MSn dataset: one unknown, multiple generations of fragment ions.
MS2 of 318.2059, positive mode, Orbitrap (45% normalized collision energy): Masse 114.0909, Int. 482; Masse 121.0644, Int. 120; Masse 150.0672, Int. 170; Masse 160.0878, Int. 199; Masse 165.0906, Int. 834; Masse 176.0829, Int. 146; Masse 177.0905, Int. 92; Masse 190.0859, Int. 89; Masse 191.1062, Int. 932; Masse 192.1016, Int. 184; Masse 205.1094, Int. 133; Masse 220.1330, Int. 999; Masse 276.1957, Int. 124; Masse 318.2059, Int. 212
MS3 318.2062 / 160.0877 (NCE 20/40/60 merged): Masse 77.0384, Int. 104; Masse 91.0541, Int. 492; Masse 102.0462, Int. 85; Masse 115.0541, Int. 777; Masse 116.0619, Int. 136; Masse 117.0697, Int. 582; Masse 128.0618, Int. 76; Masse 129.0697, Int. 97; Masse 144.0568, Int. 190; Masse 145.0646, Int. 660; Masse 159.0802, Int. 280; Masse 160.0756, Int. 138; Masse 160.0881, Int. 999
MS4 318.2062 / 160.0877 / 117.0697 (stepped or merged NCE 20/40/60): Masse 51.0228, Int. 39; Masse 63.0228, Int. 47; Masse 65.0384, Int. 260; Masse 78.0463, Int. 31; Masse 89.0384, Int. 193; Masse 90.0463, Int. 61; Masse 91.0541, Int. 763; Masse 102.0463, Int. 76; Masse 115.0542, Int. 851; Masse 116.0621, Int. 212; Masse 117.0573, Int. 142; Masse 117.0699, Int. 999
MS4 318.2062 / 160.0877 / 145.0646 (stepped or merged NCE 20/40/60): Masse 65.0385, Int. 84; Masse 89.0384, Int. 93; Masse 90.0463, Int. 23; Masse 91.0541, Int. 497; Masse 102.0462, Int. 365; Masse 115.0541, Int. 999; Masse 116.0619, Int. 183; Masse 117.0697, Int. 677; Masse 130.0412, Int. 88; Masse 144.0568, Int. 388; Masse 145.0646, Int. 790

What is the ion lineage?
C19H28NO3+, minus C8H16NO2 gives C11H12O+, minus C2H3O gives C9H9+
C19H28NO3+, minus C8H16NO2 gives C11H12O+, minus CH3 gives C10H9O+
Precursor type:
[M+H]+
What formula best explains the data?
C19H27NO3
2D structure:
CCCCC1CN2CCc3cc(OC)c(OC)cc3C2CC1=O
